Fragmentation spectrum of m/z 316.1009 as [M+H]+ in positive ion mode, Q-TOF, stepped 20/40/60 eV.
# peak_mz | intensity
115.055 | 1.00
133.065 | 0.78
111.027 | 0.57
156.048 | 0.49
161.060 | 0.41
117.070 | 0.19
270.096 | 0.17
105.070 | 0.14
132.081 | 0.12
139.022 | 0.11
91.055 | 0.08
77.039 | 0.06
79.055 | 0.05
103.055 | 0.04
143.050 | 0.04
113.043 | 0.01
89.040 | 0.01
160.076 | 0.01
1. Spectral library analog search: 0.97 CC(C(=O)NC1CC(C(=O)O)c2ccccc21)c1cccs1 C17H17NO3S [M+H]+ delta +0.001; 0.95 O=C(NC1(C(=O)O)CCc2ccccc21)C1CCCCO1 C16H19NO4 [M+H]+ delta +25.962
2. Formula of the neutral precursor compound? C17H17NO3S
3. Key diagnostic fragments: 91.055 = benzyl/tropylium, 77.039 = phenyl
4. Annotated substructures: carboxylic acid; amide; benzene ring; thiophene
5. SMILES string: Cc1ccc(CC(=O)NC2CC(C(=O)O)c3ccccc32)s1
